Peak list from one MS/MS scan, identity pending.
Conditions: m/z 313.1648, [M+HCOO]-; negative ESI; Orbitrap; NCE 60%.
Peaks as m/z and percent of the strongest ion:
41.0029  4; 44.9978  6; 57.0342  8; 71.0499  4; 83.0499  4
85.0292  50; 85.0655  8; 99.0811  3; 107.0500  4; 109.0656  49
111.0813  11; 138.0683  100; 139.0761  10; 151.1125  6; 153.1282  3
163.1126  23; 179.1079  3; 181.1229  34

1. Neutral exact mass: 268.1675
2. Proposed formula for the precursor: C16H25O6-
3. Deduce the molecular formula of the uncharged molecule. C15H24O4
4. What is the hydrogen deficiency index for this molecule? 4
5. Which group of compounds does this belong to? Prenol lipids / Monoterpenoids
6. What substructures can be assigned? carboxylic acid, ketone
7. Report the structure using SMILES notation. CC(C)C(=O)C1(C(C)CC(=O)O)CCC(C)C(=O)C1
8. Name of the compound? Acoric acid
